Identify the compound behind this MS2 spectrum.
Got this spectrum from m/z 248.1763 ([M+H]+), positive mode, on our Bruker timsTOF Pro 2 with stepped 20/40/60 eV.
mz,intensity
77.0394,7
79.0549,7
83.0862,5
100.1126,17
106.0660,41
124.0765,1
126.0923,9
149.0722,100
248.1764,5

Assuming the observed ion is [M+H]+, M is 248.1763 - 1.0073 = 247.1690 Da.
We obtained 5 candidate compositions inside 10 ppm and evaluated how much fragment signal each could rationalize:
C14H21N3O +2.3 ppm, 100%
C11H22FN3O2 -2.4 ppm, 16%
C12H26NO2P -4.4 ppm, 16%
Fragments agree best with C14H21N3O, which has 6 rings plus double bonds and a +2.3 ppm error.
Key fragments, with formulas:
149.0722 C8H9N2O+, loss of C6H13N
126.0923 C7H12NO+, loss of C7H10N2
106.0660 C7H8N+, loss of C7H14N2O
100.1126 C6H14N+, loss of C8H8N2O
77.0394 C6H5+, loss of C8H17N3O
Formula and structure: C14H21N3O; Cc1cccc(CNC(=O)N2C(C)CCC2C)n1
